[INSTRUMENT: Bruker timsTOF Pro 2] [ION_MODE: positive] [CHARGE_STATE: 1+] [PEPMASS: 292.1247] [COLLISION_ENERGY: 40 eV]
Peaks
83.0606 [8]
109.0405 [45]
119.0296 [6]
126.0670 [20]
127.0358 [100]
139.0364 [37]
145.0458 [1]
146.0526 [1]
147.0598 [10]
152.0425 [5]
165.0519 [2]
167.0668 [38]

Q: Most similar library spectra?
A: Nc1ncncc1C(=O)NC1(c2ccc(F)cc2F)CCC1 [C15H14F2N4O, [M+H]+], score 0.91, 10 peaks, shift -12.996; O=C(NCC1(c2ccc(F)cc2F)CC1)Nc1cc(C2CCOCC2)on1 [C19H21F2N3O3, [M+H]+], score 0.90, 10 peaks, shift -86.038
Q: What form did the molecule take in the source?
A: [M+H]+
Q: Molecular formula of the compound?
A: C15H15F2N3O
Q: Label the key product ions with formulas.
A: 167.0668 C10H9F2+, 127.0358 C7H5F2+, 109.0405 C5H5N2O+
Q: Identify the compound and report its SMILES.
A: Cn1cc(C(=O)NC2(c3ccc(F)cc3F)CCC2)cn1
Q: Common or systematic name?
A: N-[1-(2,4-difluorophenyl)cyclobutyl]-1-methyl-1H-pyrazole-4-carboxamide
